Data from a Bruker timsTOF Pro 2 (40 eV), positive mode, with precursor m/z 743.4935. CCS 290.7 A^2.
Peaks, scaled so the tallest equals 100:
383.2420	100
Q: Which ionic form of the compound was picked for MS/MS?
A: [2M+Na]+
Q: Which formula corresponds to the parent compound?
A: C20H32N4O2
